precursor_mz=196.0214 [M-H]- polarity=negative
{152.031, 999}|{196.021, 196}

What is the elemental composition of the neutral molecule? C9H5F2NO2
Can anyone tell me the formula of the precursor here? C9H4F2NO2-
Exercise: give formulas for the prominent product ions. 152.031 C8H4F2N-
Sum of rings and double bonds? 7
Detected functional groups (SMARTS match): carboxylic acid, benzene ring, indole, aryl fluoride
Proposed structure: O=C(O)c1cc2c(F)ccc(F)c2[nH]1
MS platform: Orbitrap ID-X
Collision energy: 15% (normalized)
